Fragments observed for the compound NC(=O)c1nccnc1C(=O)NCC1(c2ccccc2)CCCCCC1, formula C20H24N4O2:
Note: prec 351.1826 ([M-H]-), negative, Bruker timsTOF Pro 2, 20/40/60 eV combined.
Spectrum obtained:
• 104.0255; 2 [C5H2N3-]
• 122.0353; 4 [C5H4N3O-]
• 135.0435; 6
• 308.1770; 100 [C19H22N3O-]
• 333.1728; 7 [C20H21N4O-]
• 351.1829; 44 [C20H23N4O2-]
CCS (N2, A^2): 189.6
